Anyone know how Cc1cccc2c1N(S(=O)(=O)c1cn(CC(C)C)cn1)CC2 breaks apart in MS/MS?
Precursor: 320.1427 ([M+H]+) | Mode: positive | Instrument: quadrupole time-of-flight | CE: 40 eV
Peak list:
strong (>30%): 132.0813 [C9H10N+] 133.0890 [C9H11N+]
medium (5-30%): 118.0654 [C8H8N+]
weak (<5%): 117.0576 [C8H7N+]
